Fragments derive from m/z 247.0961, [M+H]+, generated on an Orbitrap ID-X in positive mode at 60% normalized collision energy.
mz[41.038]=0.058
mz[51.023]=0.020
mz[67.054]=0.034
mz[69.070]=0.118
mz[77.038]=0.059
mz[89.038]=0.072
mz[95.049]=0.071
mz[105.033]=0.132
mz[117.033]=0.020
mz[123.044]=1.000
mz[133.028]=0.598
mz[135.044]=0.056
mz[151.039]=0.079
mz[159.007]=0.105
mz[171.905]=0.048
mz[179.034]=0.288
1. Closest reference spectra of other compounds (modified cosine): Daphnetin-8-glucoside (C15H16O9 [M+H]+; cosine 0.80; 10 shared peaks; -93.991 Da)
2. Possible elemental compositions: C14H14O4 (-1.6 ppm), C9H15ClN4O2 (+1.9 ppm), C9H14F4O3 (+3.7 ppm); 9 CHNOPSFCl formulas within 5 ppm
3. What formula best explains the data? C14H14O4
4. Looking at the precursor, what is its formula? C14H15O4+
5. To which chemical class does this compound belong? Phenylpropanoids and polyketides > Coumarins and derivatives
6. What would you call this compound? Prenyletin
7. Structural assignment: CC(C)=CCOc1cc2oc(=O)ccc2cc1O
